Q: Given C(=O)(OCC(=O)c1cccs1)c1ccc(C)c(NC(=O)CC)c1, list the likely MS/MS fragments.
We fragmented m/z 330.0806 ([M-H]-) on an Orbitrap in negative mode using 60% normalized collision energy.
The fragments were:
Moderate (5–30 %)	160.076 [C10H10NO-] 136.040 134.061 [C8H8NO-] 132.045 [C8H6NO-] 60.975
Intense (> 30 %)	162.092 [C10H12NO-] 161.084 [C10H11NO-] 146.061 [C9H8NO-] 141.001 [C6H5O2S-] 106.066 [C7H8N-] 82.996 [C4H3S-]
